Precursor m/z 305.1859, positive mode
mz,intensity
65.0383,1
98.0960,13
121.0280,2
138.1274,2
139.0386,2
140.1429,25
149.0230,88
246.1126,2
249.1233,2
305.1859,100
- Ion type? [M+H]+
- Monoisotopic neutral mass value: 304.1787
- Formula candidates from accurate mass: C17H24N2O3 (-0.2 ppm), C15H26F2N2S (+0.5 ppm), C12H25ClN6O (+2.6 ppm), C11H25N6O2P (+3.2 ppm), C10H21FN8O2 (+4.8 ppm); 8 CHNOPSFCl formulas within 5 ppm
- What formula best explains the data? C17H24N2O3
- Which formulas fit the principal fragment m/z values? 149.0230 C8H5O3+, 140.1429 C9H18N+, 98.0960 C6H12N+
- DBE: 7
- Propose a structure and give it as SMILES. CC(C)N1CCC(CNC(=O)c2ccc3c(c2)OCO3)CC1
- MS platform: Orbitrap ID-X
- CE: merged NCE 20/45/60
